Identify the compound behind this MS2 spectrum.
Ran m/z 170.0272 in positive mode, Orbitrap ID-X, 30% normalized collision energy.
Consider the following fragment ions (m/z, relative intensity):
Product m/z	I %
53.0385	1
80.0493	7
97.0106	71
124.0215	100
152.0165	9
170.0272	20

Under [M+H]+, neutral M equals 170.0272 - 1.0073 = 169.0199 Da.
Formula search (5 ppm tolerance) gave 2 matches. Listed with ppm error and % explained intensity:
C5HF2N5 -0.5 ppm, 0%
C7H7NO2S +1.0 ppm, 100%
m/z 124.0215 -> C6H6NS+ (from C7H7NO2S); no match within C5HF2N5.
Most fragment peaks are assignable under C7H7NO2S, so it is kept (+1.0 ppm, RDBE 5).
Fragment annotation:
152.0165 C7H6NOS+, loss of water (H2O)
124.0215 C6H6NS+, loss of formic acid (or H2O + CO) (CH2O2)
Cleavage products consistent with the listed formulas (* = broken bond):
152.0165 *C(=O)c1ncsc1C1CC1
124.0215 *c1ncsc1C1CC1
Note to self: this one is C(=O)(O)c1ncsc1C1CC1, C7H7NO2S.
